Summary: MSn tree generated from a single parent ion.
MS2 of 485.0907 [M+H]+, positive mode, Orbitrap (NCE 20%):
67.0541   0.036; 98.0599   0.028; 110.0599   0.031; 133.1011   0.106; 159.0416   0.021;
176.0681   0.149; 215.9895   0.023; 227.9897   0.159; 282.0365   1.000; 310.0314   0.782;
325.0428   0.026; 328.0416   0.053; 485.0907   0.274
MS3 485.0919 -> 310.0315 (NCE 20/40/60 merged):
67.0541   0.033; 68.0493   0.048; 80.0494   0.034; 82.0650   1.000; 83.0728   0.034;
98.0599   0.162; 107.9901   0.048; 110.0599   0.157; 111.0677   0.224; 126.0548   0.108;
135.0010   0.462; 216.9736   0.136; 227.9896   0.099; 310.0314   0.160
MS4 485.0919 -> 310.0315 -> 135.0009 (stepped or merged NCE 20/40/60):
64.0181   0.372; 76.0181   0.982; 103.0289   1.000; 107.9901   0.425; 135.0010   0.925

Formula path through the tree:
C20H20F3N4O3S2+ -(C8H8F3N)-> C12H12N3O3S2+ -(C6H9NO3S)-> C6H3N2S+
{"formula": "C20H19F3N4O3S2", "smiles": "O=C(NCc1cccc(C(F)(F)F)c1)C1CCN(S(=O)(=O)c2cccc3nsnc23)CC1"}
